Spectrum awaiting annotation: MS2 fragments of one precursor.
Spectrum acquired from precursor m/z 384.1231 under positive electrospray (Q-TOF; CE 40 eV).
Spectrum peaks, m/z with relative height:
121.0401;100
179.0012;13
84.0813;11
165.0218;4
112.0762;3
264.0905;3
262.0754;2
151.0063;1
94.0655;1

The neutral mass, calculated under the [M+H]+ assumption, is 384.1231 - 1.0073 = 383.1158 Da.
Filtering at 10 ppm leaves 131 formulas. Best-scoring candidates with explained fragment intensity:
C14H15F2N7O4 +1.2 ppm, 100%
C17H17N7O2S -1.6 ppm, 100%
C11H16F3N7O5 -1.8 ppm, 100%
C16H21N3O6S +1.9 ppm, 100%
C19H18ClN5O2 +2.4 ppm, 100%
Fragments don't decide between C19H18ClN5O2 and C14H15F2N7O4 here. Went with C19H18ClN5O2 (+2.4 ppm, RDBE 13).
Going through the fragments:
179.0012 C8H4ClN2O+, loss of C11H15N3O
165.0218 C8H6ClN2+, loss of C11H13N3O2
121.0401 C6H5N2O+, loss of C13H14ClN3O
112.0762 C6H10NO+, loss of C13H9ClN4O
84.0813 C5H10N+, loss of C14H9ClN4O2; tetrahydropyridinium (piperidine type)
Output: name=3-[3-(4-chlorophenyl)-1,2,4-oxadiazol-5-yl]-N-(pyridin-3-yl)piperidine-1-carboxamide; formula=C19H18ClN5O2; smiles=O=C(Nc1cccnc1)N1CCCC(c2nc(-c3ccc(Cl)cc3)no2)C1
